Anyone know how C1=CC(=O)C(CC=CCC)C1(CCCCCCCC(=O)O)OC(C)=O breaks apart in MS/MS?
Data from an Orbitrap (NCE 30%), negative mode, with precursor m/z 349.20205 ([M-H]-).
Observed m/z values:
59.01363 [56] [C2H3O2-]
163.11272 [34] [C11H15O-]
179.14386 [62] [C12H19O-]
191.14368 [63] [C13H19O-]
245.19002 [54] [C17H25O-]
261.22107 [38] [C18H29O-]
289.17953 [100] [C18H25O3-]
305.21039 [87] [C19H29O3-]
